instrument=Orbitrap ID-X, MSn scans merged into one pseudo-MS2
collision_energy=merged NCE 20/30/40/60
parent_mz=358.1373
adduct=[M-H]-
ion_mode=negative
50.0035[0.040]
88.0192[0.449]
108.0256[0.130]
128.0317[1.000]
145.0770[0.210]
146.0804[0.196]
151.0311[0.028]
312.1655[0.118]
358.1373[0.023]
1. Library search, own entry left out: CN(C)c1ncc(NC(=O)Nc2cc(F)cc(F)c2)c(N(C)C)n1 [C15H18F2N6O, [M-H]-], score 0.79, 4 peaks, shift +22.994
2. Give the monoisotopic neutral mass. 359.1445
3. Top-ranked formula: C19H19F2N3O2
4. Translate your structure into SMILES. Cc1ccc(N2CC(CNC(=O)Nc3c(F)cccc3F)CC2=O)cc1
